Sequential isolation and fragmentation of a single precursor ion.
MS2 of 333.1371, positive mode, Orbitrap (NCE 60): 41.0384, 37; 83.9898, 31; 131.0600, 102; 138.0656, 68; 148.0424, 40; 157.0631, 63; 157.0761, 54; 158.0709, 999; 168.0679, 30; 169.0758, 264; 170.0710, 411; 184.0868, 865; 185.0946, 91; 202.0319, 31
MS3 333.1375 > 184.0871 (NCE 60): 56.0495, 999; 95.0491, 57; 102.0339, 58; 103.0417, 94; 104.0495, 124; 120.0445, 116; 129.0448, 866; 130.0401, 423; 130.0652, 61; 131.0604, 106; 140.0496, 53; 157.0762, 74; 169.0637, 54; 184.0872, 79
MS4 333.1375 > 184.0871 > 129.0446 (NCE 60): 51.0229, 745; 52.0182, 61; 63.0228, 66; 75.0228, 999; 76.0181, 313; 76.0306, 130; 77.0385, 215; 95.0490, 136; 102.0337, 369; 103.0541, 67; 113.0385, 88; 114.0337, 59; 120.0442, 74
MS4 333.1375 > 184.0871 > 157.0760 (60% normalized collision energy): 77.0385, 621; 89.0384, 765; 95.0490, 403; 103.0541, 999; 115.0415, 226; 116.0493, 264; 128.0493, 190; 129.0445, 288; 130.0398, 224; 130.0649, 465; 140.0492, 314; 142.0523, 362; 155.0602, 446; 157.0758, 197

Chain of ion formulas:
C16H21N4O2S+ -(C5H11NO2S)-> C11H10N3+ -(C3H5N)-> C8H5N2+
C16H21N4O2S+ -(C5H11NO2S)-> C11H10N3+ -(CHN)-> C10H9N2+
Question: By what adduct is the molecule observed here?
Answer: [M+H]+
Question: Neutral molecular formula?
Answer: C16H20N4O2S
Question: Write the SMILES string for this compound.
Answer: CN(CC1CN(c2ncnc3ccccc23)C1)S(=O)(=O)C1CC1
